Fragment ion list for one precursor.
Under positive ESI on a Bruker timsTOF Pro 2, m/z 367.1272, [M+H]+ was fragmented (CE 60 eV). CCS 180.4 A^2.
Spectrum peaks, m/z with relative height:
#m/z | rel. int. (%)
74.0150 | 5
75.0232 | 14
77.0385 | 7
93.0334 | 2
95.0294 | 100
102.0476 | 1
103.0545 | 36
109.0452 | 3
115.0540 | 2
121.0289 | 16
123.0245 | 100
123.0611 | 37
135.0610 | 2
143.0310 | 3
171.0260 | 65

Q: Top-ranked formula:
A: C18H17F3N2O3
Q: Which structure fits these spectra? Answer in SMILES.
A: O=C(CNC(=O)c1ccccc1OC(F)F)NCCc1ccccc1F
Q: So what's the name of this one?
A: 2-{[2-(difluoromethoxy)phenyl]formamido}-N-[2-(2-fluorophenyl)ethyl]acetamide
